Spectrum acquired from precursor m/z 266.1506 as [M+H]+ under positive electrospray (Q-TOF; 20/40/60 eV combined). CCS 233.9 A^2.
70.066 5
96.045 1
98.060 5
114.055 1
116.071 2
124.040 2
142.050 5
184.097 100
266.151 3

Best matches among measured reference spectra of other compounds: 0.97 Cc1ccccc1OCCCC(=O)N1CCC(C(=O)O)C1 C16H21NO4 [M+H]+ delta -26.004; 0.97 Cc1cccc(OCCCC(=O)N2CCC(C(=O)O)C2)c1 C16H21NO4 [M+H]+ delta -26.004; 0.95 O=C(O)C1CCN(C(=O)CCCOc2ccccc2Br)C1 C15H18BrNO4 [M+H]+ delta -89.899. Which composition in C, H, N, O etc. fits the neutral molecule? C13H19N3O3. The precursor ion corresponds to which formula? C13H20N3O3+. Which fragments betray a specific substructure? 70.066 = pyrrolinium (proline/pyrrolidine immonium). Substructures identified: carboxylic acid; amide; pyrrolidine; imidazole. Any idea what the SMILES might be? Cc1nccn1CCCC(=O)N1CCC(C(=O)O)C1.
